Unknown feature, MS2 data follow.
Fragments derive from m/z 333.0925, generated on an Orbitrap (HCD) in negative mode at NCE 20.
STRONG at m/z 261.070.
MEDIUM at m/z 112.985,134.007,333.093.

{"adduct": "[M-H]-", "formula": "C16H18N2O4S", "smiles": "O=C(O)CCN(C(=O)c1cccc2scnc12)C1CCOCC1", "name": "3-[1-(1,3-benzothiazol-4-yl)-N-(oxan-4-yl)formamido]propanoic acid"}
